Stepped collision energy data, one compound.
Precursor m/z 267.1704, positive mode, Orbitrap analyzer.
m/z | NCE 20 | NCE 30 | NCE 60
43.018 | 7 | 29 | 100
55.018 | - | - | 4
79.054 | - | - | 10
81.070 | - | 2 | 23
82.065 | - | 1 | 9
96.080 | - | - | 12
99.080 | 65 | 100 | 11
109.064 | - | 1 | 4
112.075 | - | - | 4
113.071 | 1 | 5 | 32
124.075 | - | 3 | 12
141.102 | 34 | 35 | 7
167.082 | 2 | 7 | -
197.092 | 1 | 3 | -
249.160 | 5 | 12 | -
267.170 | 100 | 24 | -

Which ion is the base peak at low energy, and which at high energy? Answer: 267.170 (C14H23N2O3+) and 43.018 (C2H3O+), respectively.
{"adduct": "[M+H]+", "formula": "C14H22N2O3", "smiles": "CC1CC(C)C(C(=O)N2CCC3(CNC(=O)C3)C2)O1"}
